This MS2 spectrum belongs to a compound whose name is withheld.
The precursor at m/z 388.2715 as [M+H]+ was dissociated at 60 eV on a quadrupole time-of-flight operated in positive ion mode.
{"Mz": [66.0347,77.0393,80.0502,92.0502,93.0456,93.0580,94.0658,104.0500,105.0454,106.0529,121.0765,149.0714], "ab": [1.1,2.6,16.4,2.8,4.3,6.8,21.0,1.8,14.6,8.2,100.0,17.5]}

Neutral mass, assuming [M+H]+: 388.2715 - 1.0073 = 387.2642 Da.
formula_candidates=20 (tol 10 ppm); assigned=C21H33N5O2; error=+2.1 ppm; rdbe=8
Interpretation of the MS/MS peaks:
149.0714 C8H9N2O+, loss of C13H25N3O
121.0765 C7H9N2+, loss of C14H25N3O2
106.0529 C6H6N2+, loss of C15H28N3O2
105.0454 C6H5N2+, loss of C15H29N3O2
94.0658 C6H8N+, loss of C15H26N4O2
93.0580 C6H7N+, loss of C15H27N4O2
93.0456 C5H5N2+, loss of C16H29N3O2
80.0502 C5H6N+, loss of C16H28N4O2
Observed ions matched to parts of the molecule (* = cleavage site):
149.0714 *C(=O)c1cnn(C)c1C1CC1
121.0765 *c1cnn(C)c1C1CC1
106.0529 *c1cnn(*)c1C1CC1
105.0454 *c1cnn(*)c1C1CC1
Answer: C21H33N5O2, C1(C)CCCC(NC(=O)CN2CCN(C(=O)c3cnn(C)c3C3CC3)CC2)C1
